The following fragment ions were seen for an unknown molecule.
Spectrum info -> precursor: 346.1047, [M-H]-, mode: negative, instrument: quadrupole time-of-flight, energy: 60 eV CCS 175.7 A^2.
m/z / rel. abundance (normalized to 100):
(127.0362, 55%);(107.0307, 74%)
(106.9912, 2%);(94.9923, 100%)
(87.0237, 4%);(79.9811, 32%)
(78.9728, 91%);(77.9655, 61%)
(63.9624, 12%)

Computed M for [M-H]-: 346.1047 + 1.0073 = 347.1120
formula_candidates=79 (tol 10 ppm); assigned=C14H19F2N3O3S; error=+1.3 ppm; rdbe=6
Formulas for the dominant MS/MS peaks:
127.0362 C7H5F2-, loss of C7H13N3O3S
107.0307 C7H4F-, loss of C7H14FN3O3S
94.9923 H3N2O2S-, loss of C14H15F2NO
79.9811 H2NO2S-, loss of C14H16F2N2O
78.9728 HNO2S-, loss of C14H17F2N2O
77.9655 NO2S-, loss of C14H18F2N2O
63.9624 O2S-, loss of C14H18F2N3O
Cleavage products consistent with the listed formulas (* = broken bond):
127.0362 *c1ccc(C(F)F)cc1
94.9923 *NS(N)(=O)=O
79.9811 *S(N)(=O)=O
78.9728 *S(N)(=O)=O
So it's NS(=O)(=O)NCC1CCCN(C(=O)c2ccc(C(F)F)cc2)C1, which fits C14H19F2N3O3S.
